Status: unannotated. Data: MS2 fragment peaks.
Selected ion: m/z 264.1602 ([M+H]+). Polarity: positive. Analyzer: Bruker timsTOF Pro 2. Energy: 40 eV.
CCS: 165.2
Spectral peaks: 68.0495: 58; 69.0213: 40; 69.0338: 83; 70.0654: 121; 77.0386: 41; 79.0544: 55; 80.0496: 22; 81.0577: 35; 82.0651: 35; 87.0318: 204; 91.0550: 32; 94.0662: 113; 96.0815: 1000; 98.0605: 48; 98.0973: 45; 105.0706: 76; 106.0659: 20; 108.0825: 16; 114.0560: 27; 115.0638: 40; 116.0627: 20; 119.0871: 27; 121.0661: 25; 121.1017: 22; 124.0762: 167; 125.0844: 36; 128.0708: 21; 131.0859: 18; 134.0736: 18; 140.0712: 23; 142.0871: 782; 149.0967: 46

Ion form [M+H]+; neutral M computed as 264.1602 - 1.0073 = 263.1529.
Only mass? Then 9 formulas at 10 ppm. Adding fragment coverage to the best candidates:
C8H21N7OS +0.4 ppm, 88%
C15H21NO3 +3.0 ppm, 100%
C9H22N5O2P +6.9 ppm, 93%
C8H18FN7O2 +8.8 ppm, 94%
C15H21NO3 was retained as the molecular formula: +3.0 ppm, RDBE 6, best fragment agreement.
With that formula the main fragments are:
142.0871 C7H12NO2+, loss of C8H10O
124.0762 C7H10NO+, loss of C8H12O2
96.0815 C6H10N+, loss of C9H12O3
87.0318 C3H5NO2+, loss of C12H17O
70.0654 C4H8N+, loss of C11H14O3; pyrrolinium (proline/pyrrolidine immonium)
Pretty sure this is Cc1ccc(C)c(OCCN2CCC(C(=O)O)C2)c1 - formula checks out as C15H21NO3.
Note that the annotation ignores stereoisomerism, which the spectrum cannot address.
